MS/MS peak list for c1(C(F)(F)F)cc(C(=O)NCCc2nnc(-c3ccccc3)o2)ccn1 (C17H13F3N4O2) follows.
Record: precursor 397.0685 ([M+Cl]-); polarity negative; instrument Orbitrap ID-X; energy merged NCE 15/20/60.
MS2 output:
over 30%: m/z 41.9981 [CNO-] / 189.0274 / 361.0914 [C17H12F3N4O2-]
5 to 30%: m/z 117.0453 [C7H5N2-] / 146.0216 [C6H3F3N-] / 397.0683
up to 5%: m/z 159.0559 [C9H7N2O-]
